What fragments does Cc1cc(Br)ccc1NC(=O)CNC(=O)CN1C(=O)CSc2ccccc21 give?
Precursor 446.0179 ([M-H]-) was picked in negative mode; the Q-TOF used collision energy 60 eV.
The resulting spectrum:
strong [> 30 %]	78.919 [Br-] 183.977 [C7H7BrN-] 240.998 [C9H10BrN2O-]
medium [5–30 %]	134.007 [C7H4NS-] 136.023 [C7H6NS-] 164.017 [C8H6NOS-] 222.988 [C9H8BrN2-]
weak [≤ 5 %]	118.028 118.031 [C7H4NO-] 164.012
Ion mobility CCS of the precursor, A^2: 193.9
